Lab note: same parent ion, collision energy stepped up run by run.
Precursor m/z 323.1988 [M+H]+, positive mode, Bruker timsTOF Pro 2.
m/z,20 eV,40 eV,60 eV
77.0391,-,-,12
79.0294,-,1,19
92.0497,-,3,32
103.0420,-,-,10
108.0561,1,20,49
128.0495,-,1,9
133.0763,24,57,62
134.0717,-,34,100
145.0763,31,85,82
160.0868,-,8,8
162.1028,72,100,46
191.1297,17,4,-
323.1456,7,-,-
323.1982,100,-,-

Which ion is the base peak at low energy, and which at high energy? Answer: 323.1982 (C18H23N6+) and 134.0717 (C7H8N3+), respectively.
Annotate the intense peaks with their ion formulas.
191.1297 C10H15N4+, 162.1028 C9H12N3+, 145.0763 C9H9N2+, 134.0717 C7H8N3+, 133.0763 C8H9N2+, 108.0561 C5H6N3+, 92.0497 C6H6N+, 79.0294 C4H3N2+
Top-ranked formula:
C18H22N6
Structure, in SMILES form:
Cn1c(CNC2CCCN(c3ncccn3)C2)nc2ccccc21
